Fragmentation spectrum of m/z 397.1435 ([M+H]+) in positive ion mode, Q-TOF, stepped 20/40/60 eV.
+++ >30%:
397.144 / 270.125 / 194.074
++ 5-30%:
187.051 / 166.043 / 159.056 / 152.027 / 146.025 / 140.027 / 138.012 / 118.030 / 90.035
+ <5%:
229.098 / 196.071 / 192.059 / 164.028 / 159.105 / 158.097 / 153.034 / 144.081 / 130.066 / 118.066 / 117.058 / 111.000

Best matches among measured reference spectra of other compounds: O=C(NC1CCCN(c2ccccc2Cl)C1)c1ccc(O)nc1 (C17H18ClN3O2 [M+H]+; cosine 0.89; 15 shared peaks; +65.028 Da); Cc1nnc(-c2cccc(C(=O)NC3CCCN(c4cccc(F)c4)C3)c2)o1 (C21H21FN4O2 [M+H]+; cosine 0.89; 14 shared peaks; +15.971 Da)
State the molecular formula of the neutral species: C21H21ClN4O2
Formula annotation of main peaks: 270.125 C15H16N3O2+; 194.074 C11H13ClN+; 138.012 C7H5ClN+
SMILES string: Cc1nnc(-c2cccc(C(=O)NC3CCCN(c4ccccc4Cl)C3)c2)o1
Record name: N-[1-(2-chlorophenyl)piperidin-3-yl]-3-(5-methyl-1,3,4-oxadiazol-2-yl)benzamide
